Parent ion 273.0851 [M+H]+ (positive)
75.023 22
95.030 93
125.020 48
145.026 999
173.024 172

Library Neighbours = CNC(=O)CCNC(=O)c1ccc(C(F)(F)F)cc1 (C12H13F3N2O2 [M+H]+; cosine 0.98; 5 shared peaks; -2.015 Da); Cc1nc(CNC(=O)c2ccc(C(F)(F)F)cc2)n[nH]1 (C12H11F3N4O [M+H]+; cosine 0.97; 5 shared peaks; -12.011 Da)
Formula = C12H11F3N2O2
Precursor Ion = C12H12F3N2O2+
Smiles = O=C1CN(C(=O)c2cccc(C(F)(F)F)c2)CCN1
Instrument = Bruker timsTOF Pro 2
Collision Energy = 60 eV
Ccs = 160.1
